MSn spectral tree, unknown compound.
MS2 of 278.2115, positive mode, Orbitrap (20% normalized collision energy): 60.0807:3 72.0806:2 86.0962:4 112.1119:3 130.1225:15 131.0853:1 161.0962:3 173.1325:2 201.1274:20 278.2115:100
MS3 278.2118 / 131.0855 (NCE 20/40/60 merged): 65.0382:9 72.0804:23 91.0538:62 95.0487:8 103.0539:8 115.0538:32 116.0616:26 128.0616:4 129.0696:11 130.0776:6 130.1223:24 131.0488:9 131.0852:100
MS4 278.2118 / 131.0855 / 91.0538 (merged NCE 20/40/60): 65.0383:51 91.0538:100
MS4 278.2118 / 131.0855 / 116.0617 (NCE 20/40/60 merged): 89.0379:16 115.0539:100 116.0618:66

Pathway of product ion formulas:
C17H28NO2+, minus C7H17NO2 gives C10H11+, minus C3H4 gives C7H7+
C17H28NO2+, minus C7H17NO2 gives C10H11+, minus CH3 gives C9H8+
Adduct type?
[M+H]+
Formula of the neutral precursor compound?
C17H27NO2
Structure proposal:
Cc1ccc(OCC(O)C(C)NC(C)C)c2c1CCC2
What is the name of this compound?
Zenidolol
